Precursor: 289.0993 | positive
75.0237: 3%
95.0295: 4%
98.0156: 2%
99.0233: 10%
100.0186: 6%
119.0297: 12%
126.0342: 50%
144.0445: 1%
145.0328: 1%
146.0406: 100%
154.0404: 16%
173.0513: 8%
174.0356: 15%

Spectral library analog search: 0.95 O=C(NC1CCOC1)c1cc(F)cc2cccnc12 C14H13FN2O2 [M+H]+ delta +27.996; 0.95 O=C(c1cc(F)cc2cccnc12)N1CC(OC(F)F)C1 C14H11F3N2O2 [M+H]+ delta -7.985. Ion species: [M+H]+. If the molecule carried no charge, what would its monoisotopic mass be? 288.0910. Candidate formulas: C12H14F2N2O4 (-0.5 ppm), C9H21ClN2O4S (+3.4 ppm), C15H13FN2O3 (+3.5 ppm), C11H17F4O2P (+6.2 ppm); 47 CHNOPSFCl formulas within 10 ppm. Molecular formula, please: C15H13FN2O3. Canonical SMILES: CC1(NC(=O)c2cc(F)cc3cccnc23)CCOC1=O. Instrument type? Bruker timsTOF Pro 2. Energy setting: 60 eV. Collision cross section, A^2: 162.8.
